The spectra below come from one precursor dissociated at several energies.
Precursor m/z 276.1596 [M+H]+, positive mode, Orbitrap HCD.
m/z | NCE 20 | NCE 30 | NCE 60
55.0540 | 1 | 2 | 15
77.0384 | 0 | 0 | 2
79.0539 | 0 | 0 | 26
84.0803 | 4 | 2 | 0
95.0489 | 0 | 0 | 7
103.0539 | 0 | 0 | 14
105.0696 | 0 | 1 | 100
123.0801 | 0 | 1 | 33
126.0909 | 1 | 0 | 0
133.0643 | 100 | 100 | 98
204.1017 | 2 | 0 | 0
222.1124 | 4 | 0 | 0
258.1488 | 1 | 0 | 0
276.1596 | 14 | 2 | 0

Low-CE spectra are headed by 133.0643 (C9H9O+); high-CE spectra are headed by 105.0696 (C8H9+).
1. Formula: C16H21NO3
2. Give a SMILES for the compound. Cc1ccc(C(=O)N(CCC(=O)O)CC2CC2)cc1C
